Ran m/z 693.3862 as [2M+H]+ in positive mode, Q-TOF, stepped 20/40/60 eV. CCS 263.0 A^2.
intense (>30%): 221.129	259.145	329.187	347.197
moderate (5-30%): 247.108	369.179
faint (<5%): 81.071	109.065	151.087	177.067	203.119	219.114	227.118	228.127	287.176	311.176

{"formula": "C19H26N2O4", "fragments": "329.187 C19H25N2O3+; 259.145 C15H19N2O2+; 221.129 C12H17N2O2+", "groups": "amide; lactam; alcohol; benzene ring", "smiles": "CN1C(=O)C(C)(C)COc2ccc(NC(=O)CC3(O)CCCC3)cc21"}
